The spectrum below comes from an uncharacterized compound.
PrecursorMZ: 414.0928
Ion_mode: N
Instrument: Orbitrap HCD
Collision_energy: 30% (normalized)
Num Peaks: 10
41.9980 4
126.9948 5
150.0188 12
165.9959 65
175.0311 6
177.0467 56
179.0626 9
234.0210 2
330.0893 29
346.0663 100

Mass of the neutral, [M-H]- basis: 414.0928 + 1.0073 = 415.1001 Da
Mass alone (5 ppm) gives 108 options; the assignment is C22H22ClNO3S, error -2.0 ppm, RDBE 12.
With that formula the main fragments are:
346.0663 C18H17ClNO2S-, loss of C4H4O
330.0893 C18H17ClNO3-, loss of C4H4S
177.0467 C11H10Cl-, loss of C11H11NO3S
165.9959 C7H4NO2S-, loss of C15H17ClO
150.0188 C7H4NO3-, loss of C15H17ClS
Which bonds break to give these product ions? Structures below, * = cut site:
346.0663 *C(O)(CNC(=O)C1(c2ccc(Cl)cc2)CCCC1)c1ccsc1
330.0893 *C(O)(CNC(=O)C1(c2ccc(Cl)cc2)CCCC1)c1ccco1
177.0467 *C1(c2ccc(Cl)cc2)CCCC1
165.9959 *C(=O)NCC(*)(O)c1ccsc1
Assigned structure O=C(NCC(O)(c1ccsc1)c1ccco1)C1(c2ccc(Cl)cc2)CCCC1; molecular formula C22H22ClNO3S.
